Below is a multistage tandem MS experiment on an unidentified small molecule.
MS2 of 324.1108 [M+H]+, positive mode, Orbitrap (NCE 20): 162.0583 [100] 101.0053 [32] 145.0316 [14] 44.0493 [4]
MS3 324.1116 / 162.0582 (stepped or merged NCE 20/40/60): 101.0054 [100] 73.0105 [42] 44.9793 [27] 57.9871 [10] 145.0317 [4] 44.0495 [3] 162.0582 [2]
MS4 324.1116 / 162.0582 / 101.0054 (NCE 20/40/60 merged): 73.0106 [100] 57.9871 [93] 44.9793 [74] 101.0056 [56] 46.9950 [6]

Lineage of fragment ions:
C12H22NO7S+, minus C6H10O5 gives C6H12NO2S+, minus C2H7NO gives C4H5OS+
FORMULA	C12H21NO7S
CLASS	Fatty Acyls
SMILES	CSC=CC(=O)NCCOC1OC(CO)C(O)C(O)C1O
NAME	Entadamide-a-beta-d-glucopyranoside
MAIN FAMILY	Fabaceae
